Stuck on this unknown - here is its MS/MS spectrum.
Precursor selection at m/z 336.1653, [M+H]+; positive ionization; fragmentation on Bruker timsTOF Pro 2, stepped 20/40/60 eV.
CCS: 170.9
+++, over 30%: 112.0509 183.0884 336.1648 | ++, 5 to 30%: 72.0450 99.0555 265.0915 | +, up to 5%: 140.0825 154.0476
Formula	C13H20F3N5O2
Smiles	FC(F)(F)CN1CCN(C(=O)Cn2ncn(C)c2=O)C(C)(C)C1
